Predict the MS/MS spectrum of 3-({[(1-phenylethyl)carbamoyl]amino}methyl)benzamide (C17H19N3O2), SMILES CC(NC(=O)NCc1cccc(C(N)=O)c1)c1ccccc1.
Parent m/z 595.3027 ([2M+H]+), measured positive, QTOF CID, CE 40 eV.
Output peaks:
177.067 100
194.093 31
281.130 11
105.071 11
CCS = 228.2
